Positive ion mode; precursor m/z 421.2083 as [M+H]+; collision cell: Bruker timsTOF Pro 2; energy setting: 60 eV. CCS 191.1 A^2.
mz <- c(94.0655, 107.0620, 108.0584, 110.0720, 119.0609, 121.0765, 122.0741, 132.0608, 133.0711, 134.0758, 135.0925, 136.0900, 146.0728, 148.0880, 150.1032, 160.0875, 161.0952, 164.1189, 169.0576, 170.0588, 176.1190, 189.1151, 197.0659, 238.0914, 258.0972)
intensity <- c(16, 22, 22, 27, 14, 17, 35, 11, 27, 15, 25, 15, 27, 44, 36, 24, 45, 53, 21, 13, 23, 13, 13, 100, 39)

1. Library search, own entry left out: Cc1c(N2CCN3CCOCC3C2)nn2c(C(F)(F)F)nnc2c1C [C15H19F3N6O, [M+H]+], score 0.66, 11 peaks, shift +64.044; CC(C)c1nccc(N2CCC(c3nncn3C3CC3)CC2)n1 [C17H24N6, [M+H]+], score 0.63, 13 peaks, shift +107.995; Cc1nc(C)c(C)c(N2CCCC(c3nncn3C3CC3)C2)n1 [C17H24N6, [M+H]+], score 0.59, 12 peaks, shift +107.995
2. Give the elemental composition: C19H23F3N8
3. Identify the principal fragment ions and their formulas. 150.1032 C8H12N3+, 135.0925 C8H11N2+, 110.0720 C5H8N3+
4. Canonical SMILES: Cc1c(N2CCN(c3cc(C4(C)CC4)n[nH]3)CC2)nn2c(C(F)(F)F)nnc2c1C
